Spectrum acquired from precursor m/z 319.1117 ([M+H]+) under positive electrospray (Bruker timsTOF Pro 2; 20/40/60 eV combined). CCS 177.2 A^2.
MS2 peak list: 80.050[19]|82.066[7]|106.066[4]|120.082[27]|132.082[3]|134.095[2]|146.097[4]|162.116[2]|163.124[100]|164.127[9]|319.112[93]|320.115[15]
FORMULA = C16H18N2O3S
SMILES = O=S(=O)(c1ccccc1O)N1CCC(c2ccncc2)CC1
